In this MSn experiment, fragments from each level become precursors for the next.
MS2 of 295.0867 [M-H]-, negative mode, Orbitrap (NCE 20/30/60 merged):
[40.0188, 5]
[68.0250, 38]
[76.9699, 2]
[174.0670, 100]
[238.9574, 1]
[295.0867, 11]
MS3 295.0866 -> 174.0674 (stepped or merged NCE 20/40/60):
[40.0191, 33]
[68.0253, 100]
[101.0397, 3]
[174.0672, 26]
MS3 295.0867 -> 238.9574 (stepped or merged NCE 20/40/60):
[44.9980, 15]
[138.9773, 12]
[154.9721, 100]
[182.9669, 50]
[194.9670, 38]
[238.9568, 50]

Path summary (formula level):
C12H15N4O3S- -(C3H7NO2S)-> C9H8N3O-
{"formula": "C12H16N4O3S", "smiles": "CS(=O)(=O)NCCn1cc(C(O)c2ccccc2)nn1"}
